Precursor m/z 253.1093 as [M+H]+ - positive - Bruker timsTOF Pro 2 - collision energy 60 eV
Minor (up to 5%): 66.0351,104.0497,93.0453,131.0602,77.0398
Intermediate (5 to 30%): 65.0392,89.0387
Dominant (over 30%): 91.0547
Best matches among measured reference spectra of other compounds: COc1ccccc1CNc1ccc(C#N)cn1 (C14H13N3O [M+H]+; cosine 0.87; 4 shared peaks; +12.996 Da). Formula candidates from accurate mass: C14H12N4O (+3.6 ppm), C13H17ClN2O (-3.6 ppm), C11H16N4OS (-9.8 ppm), C11H18F2O2S (+9.8 ppm); 17 CHNOPSFCl formulas within 10 ppm. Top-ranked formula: C14H12N4O. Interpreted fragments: 93.0453 C5H5N2+, 91.0547 C7H7+, 89.0387 C7H5+. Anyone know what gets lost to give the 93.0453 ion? C9H8N2O. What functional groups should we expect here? benzene ring. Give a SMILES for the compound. Cc1cnc(-c2nc(Cc3ccccc3)no2)cn1.
